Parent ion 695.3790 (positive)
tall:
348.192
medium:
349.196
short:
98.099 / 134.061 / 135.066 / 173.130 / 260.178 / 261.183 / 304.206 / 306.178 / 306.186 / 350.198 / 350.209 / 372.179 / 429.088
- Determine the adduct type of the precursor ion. [2M+H]+
- What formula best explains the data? C18H25N3O4
- What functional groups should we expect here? carboxylic acid; amide; pyridine
- Structure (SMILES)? CC(=O)N(CC(=O)O)C1CCCN(C(=O)Cc2ccc(C)nc2)CC1
- Instrument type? Bruker timsTOF Pro 2
- Energy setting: 20/40/60 eV combined
- Collision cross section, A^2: 251.4
